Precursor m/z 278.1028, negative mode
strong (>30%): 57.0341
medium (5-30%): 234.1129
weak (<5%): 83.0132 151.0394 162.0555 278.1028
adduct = [M-H]-
formula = C14H17NO5
fragments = 234.1129 C13H16NO3-, 57.0341 C3H5O-
rdbe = 7
groups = carboxylic acid, amide, methoxy, benzene ring, morpholine
smiles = c1cccc(OC)c1C(=O)N1CCOCC1CC(=O)O
instrument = Orbitrap ID-X
collision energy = NCE 30%
